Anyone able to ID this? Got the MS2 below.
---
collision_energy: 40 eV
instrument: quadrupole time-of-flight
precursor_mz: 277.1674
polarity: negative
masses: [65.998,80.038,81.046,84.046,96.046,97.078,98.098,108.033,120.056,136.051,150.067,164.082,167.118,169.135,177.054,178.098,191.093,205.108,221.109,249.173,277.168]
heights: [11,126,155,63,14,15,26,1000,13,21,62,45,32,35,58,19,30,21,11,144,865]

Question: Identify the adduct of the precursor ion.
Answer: [M-H]-
Question: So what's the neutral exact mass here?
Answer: 278.1743
Question: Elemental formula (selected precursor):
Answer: C14H21N4O2-
Question: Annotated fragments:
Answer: 249.173 C13H21N4O-, 108.033 C5H4N2O-, 84.046 C4H6NO-, 81.046 C4H5N2-, 80.038 C4H4N2-
Question: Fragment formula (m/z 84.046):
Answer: C4H6NO-
Question: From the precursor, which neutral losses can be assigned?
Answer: CO (carbon monoxide) to 249.173
Question: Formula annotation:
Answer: C14H22N4O2
Question: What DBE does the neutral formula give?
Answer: 6
Question: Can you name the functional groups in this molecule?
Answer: amide; lactam; piperazine; pyrazole
Question: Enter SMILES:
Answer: Cc1[nH]ncc1C(=O)N1CCN(CC(C)C)C(=O)C1C
